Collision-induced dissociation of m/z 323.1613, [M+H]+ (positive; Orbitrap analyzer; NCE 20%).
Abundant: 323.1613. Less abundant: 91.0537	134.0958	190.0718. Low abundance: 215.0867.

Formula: C17H18N6O
Fragments: 190.0718 C8H8N5O+; 134.0958 C9H12N+; 91.0537 C7H7+
Smiles: c1cccc(CN2CCN(c3ncnc4c3cnn4C)CC2=O)c1
